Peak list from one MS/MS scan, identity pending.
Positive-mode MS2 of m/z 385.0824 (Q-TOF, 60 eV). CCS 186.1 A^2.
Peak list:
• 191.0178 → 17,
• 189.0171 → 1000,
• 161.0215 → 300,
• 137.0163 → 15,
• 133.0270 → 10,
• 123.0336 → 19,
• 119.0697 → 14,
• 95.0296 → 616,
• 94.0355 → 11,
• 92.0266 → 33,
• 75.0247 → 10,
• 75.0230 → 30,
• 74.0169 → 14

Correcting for [M+H]+, the parent compound comes out at 385.0824 - 1.0073 = 384.0751 Da.
Elemental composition C17H15F3N2O3S (-1.1 ppm, RDBE 10), picked from 204 formulas within 10 ppm.
Assign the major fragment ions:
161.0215 C7H4F3O+, loss of C10H12N2O2S
75.0230 C6H3+, loss of C11H13F3N2O3S
Portions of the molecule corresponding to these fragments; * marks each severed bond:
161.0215 *c1ccc(OC(F)(F)F)cc1
75.0230 *c1ccc(*)cc1
Thus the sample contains 2-[4-(trifluoromethoxy)benzamido]-4,5,6,7-tetrahydro-1-benzothiophene-3-carboxamide (C17H15F3N2O3S), drawn as C1CCCc2sc(NC(=O)c3ccc(OC(F)(F)F)cc3)c(C(N)=O)c21.
